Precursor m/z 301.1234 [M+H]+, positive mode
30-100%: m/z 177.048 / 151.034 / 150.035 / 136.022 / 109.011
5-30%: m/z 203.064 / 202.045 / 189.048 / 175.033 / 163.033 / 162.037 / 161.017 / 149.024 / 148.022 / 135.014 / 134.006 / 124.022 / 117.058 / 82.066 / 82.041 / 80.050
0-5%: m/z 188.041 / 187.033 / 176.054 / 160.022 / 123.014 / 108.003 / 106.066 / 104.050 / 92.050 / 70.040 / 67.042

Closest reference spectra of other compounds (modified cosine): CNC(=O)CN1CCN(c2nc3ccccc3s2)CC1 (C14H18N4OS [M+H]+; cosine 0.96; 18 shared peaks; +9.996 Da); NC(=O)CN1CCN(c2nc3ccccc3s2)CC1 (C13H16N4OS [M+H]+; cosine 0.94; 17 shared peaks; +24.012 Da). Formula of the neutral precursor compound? C14H16N6S. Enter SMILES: C(c1nc[nH]n1)N1CCN(c2nc3ccccc3s2)CC1. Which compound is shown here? 2-{4-[(1H-1,2,4-triazol-3-yl)methyl]piperazin-1-yl}-1,3-benzothiazole. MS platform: Bruker timsTOF Pro 2. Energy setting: 60 eV. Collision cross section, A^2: 171.9.
